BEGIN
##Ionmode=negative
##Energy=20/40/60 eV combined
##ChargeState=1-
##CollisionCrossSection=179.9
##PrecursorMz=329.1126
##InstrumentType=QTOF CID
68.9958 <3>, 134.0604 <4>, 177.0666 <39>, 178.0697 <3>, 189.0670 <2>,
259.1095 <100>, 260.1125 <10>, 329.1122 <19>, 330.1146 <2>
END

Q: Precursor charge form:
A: [M-H]-
Q: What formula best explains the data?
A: C15H17F3N2O3
Q: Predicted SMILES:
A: O=C(c1cc(C2CC2)[nH]c(=O)c1)N1CCC(O)(C(F)(F)F)CC1
